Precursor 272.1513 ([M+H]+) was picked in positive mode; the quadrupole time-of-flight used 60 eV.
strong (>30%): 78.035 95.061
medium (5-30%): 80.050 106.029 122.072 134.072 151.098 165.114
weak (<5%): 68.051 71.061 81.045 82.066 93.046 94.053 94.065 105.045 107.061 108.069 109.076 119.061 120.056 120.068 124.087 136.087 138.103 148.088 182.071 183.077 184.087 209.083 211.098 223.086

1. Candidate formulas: C14H17N5O (+2.6 ppm), C9H17F4N5 (+7.4 ppm), C10H23ClFN3O2 (-8.3 ppm), C11H23F2NO2S (+8.4 ppm); 14 CHNOPSFCl formulas within 10 ppm
2. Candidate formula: C14H17N5O
3. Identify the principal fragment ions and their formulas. 165.114 C8H13N4+, 151.098 C7H11N4+, 106.029 C6H4NO+, 95.061 C5H7N2+, 78.035 C5H4N+
4. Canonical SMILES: Cc1cc(CNC(=O)c2cccnc2)nc(N(C)C)n1
